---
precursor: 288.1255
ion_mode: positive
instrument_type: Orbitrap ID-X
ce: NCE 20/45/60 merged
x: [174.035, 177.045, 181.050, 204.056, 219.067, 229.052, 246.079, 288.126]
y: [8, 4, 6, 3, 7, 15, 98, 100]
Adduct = [M+H]+
Neutral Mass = 287.1182
Candidate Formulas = C14H14FN5O (-0.1 ppm), C10H19F2NO6 (+0.6 ppm), C14H22FNS2 (+1.6 ppm); 13 CHNOPSFCl formulas within 5 ppm
Formula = C14H14FN5O
Rdbe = 10
Smiles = CC(C)Oc1ccc(-c2[nH]nc3ncnc(N)c23)cc1F
